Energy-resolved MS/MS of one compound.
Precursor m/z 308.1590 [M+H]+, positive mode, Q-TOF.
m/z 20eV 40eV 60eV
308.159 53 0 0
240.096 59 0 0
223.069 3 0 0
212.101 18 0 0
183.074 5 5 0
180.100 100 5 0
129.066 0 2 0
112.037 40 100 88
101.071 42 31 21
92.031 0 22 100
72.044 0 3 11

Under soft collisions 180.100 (C8H13F3N+) leads; under hard collisions 92.031 (C3H4F2N+) leads.
{"fragments": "240.096 C8H13F3N3O2+; 212.101 C7H13F3N3O+; 180.100 C8H13F3N+; 112.037 C3H5F3N+; 101.071 C4H9N2O+; 92.031 C3H4F2N+; 72.044 C3H6NO+", "formula": "C13H20F3N3O2", "smiles": "O=C1CN(C(=O)CN(CC2CCC2)CC(F)(F)F)CCN1"}
